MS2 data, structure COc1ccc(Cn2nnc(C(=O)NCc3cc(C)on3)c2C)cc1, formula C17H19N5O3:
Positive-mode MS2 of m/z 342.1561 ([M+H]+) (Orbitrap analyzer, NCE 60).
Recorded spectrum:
DOMINANT (> 30 %): 121.064 [C8H9O+]
INTERMEDIATE (5–30 %): 91.054 [C7H7+] 95.049 [C6H7O+]
MINOR (≤ 5 %): 78.046 [C6H6+]
